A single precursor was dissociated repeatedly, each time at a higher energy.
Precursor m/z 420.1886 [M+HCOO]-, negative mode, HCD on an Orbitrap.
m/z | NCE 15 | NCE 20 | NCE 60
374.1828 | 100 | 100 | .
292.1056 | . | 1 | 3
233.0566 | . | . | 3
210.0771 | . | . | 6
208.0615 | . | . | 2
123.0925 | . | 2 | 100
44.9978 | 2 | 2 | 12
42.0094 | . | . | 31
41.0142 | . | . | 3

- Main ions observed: 374.1828 C18H24N5O4-
- MolecularFormula: C18H25N5O4
- Compound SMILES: COc1cc(C(=O)NCc2nnnn2C2CCCCC2)cc(OC)c1OC
